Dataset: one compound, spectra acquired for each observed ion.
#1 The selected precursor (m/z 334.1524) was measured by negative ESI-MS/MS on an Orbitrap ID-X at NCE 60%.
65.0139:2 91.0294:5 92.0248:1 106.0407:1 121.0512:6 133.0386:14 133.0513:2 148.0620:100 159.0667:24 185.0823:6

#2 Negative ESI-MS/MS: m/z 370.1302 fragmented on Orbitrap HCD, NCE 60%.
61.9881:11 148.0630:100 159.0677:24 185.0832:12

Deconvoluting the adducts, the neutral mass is 335.1597 from 334.1524 as [M-H]-; 335.1608 from 370.1302 as [M+Cl]-.
{"formula": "C16H17N9", "fragments": "from the [M-H]- precursor, 185.0823 C10H9N4-; 159.0667 C8H7N4-; 148.0620 C6H6N5-; 133.0386 C5H3N5-; 121.0512 C5H5N4-", "smiles": "Cn1cnc2c(N3CCN(c4ncnc5cc[nH]c45)CC3)ncnc21"}
